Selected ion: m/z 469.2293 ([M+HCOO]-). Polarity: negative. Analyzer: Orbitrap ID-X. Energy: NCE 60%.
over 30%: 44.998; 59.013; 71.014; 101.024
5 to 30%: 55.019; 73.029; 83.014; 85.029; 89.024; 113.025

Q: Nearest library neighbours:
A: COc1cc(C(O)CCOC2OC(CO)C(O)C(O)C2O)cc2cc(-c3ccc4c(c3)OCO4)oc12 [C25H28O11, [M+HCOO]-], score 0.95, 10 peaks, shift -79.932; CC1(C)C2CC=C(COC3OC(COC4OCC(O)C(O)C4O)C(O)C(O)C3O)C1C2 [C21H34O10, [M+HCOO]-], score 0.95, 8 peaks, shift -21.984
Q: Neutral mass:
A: 424.2308
Q: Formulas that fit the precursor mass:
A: C22H37N2O2PS (-0.6 ppm), C19H36O10 (+0.6 ppm), C23H37ClN2OS (-1.0 ppm), C11H31F3N10O2S (+1.6 ppm); 41 CHNOPSFCl formulas within 5 ppm
Q: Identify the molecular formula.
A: C19H36O10
Q: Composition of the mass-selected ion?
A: C20H37O12-
Q: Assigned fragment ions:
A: 71.014 C3H3O2-; 59.013 C2H3O2-; 44.998 CHO2-
Q: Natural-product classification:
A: Fatty acids > Fatty acyl glycosides > Fatty acyl glycosides of mono- and disaccharides
Q: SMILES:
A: C1(O)C(O)COC(OCC2OC(OCCCCCCCC)C(O)C(O)C2O)C1O
Q: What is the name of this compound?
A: (2R,3R,4S,5S,6R)-2-octoxy-6-[[(2S,3R,4S,5R)-3,4,5-trihydroxyoxan-2-yl]oxymethyl]oxane-3,4,5-triol
Q: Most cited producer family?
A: Crassulaceae
